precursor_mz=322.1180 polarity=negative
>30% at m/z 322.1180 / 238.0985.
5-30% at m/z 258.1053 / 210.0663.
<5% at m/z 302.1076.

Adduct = [M-H]-
Neutral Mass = 323.1245
Candidate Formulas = C12H18N7O2P (-2.1 ppm), C16H16F3N3O (+2.3 ppm), C13H23ClFN3OS (+5.7 ppm), C12H23Cl2N5O (-8.3 ppm); 42 CHNOPSFCl formulas within 10 ppm
Formula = C16H16F3N3O
Smiles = O=C(CC(F)(F)F)Nc1cccc(-c2cn3c(n2)CCCC3)c1
Instrument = Bruker timsTOF Pro 2
Collision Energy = 20 eV
Ccs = 183.9
